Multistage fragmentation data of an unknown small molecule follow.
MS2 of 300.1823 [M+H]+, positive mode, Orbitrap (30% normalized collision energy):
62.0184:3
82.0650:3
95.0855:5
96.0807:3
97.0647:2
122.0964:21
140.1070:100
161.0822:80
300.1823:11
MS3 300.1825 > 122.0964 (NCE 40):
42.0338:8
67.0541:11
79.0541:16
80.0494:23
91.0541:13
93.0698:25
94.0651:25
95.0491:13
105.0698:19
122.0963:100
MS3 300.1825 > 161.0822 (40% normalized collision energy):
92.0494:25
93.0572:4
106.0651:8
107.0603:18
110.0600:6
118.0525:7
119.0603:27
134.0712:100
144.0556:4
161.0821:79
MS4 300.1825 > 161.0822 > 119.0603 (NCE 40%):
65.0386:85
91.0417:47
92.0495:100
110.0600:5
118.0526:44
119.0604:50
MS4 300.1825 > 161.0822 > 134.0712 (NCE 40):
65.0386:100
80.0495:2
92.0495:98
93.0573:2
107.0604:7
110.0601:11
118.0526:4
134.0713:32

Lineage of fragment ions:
C16H22N5O+ -(C8H10N4O)-> C8H12N+
C16H22N5O+ -(C8H13NO)-> C8H9N4+ -(CH2N2)-> C7H7N2+
C16H22N5O+ -(C8H13NO)-> C8H9N4+ -(CHN)-> C7H8N3+
FORMULA	C16H21N5O
SMILES	O=C(CCC1CCNCC1)Nc1ccc(-c2ncn[nH]2)cc1
